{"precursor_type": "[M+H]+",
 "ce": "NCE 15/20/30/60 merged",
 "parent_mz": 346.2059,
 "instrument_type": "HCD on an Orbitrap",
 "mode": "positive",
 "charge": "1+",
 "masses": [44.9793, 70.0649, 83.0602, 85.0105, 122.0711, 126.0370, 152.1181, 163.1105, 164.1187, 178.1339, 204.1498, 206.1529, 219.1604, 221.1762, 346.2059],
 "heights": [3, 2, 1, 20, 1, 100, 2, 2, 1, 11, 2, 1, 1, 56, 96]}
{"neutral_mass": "345.1987", "precursor_ion": "C18H28N5S+", "formula": "C18H27N5S", "smiles": "Cc1nc(C)c(CN2CCN(c3ccc(C(C)(C)C)nn3)CC2)s1"}
